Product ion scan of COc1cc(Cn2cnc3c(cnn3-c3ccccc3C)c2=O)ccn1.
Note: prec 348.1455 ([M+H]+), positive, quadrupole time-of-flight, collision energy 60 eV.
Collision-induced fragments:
major (>30%): 91.043, 123.068
moderate (5-30%): 80.050, 94.065, 108.045, 128.050, 130.066, 134.048, 155.061, 170.073, 182.072, 198.070, 200.083, 210.067, 225.077
Collision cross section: 189.7
